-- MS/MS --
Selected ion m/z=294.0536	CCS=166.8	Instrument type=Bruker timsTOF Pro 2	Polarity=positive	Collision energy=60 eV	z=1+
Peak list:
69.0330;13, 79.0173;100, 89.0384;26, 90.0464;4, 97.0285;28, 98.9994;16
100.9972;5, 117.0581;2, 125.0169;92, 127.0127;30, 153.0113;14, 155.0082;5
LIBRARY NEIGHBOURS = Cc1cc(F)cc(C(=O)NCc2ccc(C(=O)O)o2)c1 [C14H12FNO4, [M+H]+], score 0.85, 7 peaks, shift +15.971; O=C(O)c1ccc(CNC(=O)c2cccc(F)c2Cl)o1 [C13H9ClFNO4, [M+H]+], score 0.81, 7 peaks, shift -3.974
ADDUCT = [M+H]+
NEUTRAL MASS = 293.0455
FORMULA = C14H12ClNO4
RDBE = 9
SMILES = Cc1cc(Cl)ccc1C(=O)NCc1ccc(C(=O)O)o1
